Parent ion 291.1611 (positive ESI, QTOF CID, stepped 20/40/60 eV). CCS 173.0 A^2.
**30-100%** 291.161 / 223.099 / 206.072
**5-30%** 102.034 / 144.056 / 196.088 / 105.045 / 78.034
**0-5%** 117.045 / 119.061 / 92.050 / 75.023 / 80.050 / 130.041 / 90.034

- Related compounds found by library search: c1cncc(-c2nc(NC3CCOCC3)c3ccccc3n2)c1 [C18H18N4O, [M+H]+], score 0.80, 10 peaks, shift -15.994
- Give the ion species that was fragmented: [M+H]+
- Best-fit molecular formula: C18H18N4
- Peak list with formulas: 223.099 C13H11N4+, 206.072 C13H8N3+, 144.056 C8H6N3+
- Functional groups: benzene ring; pyridine; pyrimidine
- Suggested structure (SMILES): c1cncc(-c2nc(NC3CCCC3)c3ccccc3n2)c1
- What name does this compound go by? N-cyclopentyl-2-(pyridin-3-yl)quinazolin-4-amine
